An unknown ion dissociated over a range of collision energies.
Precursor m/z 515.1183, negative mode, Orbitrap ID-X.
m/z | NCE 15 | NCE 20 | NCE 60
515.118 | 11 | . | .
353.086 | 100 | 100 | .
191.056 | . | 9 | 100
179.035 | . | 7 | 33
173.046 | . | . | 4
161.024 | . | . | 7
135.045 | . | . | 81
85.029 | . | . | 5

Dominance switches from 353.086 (C16H17O9-) to 191.056 (C7H11O6-) across the collision energy range.
{"adduct": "[M-H]-", "fragments": "353.086 C16H17O9-; 191.056 C7H11O6-; 179.035 C9H7O4-; 135.045 C8H7O2-", "formula": "C25H24O12", "class": "Organooxygen compounds / Alcohols and polyols", "name": "Dicaffeoylquinic acid", "smiles": "O=C(C=Cc1ccc(O)c(O)c1)OC1CC(O)(C(=O)O)CC(OC(=O)C=Cc2ccc(O)c(O)c2)C1O"}
